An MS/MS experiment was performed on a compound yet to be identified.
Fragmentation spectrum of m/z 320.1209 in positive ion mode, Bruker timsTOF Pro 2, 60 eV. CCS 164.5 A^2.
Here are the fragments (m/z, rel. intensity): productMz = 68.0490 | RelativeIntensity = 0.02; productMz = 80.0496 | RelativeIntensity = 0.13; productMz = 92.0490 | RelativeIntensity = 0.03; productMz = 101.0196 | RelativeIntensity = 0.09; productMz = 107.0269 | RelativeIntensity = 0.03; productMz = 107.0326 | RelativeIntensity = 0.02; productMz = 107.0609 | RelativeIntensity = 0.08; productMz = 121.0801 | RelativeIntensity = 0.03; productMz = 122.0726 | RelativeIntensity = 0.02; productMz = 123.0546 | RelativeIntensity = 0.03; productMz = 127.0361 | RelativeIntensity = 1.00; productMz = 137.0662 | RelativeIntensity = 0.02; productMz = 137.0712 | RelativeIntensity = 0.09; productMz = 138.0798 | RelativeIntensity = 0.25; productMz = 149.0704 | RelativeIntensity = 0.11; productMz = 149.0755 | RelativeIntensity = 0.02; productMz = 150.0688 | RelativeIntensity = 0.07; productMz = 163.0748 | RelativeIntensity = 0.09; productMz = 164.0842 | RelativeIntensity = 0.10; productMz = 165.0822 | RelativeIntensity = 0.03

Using [M+H]+, the arithmetic 320.1209 - 1.0073 gives 319.1136 Da for M.
Accurate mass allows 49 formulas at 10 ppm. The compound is C16H15F2N3O2 (+1.2 ppm, 10 rings plus double bonds).
Candidate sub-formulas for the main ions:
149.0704 C8H9N2O+, loss of C8H7F2NO
137.0712 C7H9N2O+, loss of C9H7F2NO
127.0361 C7H5F2+, loss of C9H11N3O2
107.0609 C6H7N2+, loss of C10H9F2NO2
80.0496 C5H6N+, loss of C11H10F2N2O2
Our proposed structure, Cn1nc2c(cc1=O)CN(C(=O)Cc1cccc(F)c1F)CC2, matches the formula C16H15F2N3O2.
